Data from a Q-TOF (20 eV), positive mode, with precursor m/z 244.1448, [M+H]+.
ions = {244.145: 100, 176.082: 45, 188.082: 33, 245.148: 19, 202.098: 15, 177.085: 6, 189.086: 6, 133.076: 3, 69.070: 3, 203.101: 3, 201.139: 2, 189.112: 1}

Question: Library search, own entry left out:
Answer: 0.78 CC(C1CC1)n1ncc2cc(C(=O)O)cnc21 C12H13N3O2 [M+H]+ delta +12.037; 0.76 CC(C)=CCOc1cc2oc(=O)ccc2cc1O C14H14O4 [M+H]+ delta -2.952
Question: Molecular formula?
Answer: C14H17N3O
Question: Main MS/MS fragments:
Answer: 202.098 C11H12N3O+; 188.082 C10H10N3O+; 176.082 C9H10N3O+; 133.076 C8H9N2+; 69.070 C5H9+
Question: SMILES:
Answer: Cc1nnc(-c2cccc(NCC3CC3C)c2)o1
